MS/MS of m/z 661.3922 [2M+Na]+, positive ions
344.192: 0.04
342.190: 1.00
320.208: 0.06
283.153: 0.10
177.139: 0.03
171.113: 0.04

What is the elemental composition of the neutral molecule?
C16H25N5O2
In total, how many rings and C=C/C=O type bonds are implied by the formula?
7
What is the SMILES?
NC(=O)CC1(O)CCCN(Cc2nnc(C3CC3)n2C2CC2)C1
Which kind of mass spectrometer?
Bruker timsTOF Pro 2
Energy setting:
stepped 20/40/60 eV
CCS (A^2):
249.7
